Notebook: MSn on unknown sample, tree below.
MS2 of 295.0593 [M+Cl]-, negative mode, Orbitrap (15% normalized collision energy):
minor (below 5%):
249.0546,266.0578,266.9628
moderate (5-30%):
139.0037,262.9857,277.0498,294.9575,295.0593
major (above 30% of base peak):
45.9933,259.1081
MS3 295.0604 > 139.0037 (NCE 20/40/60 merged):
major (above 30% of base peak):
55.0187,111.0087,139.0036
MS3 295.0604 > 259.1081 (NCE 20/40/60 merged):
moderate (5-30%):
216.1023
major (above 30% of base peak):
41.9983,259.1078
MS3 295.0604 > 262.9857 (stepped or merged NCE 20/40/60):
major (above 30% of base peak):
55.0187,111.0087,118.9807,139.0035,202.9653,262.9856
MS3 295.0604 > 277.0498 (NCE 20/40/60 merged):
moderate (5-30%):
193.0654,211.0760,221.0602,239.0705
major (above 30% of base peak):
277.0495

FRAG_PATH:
C12H12ClN4O3- -(H2O)-> C12H10ClN4O2-
1. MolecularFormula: C12H12N4O3
2. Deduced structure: c1ccc(CNC(=O)Cn2ccnc2[N+](=O)[O-])cc1
3. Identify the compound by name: Benznidazole
